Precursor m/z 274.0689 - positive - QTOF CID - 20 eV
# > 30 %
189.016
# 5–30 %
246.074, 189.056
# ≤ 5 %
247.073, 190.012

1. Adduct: [M+H-H2O]+
2. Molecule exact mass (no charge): 291.0718
3. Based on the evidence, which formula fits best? C12H12F3NO4
4. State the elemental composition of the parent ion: C12H11F3NO3+
5. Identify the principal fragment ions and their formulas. 246.074 C11H11F3NO2+; 189.056 C11H9O3+; 189.016 C8H4F3O2+
6. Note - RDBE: 6
7. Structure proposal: CC(C(=O)O)N(C)C(=O)c1cccc(OC(F)(F)F)c1
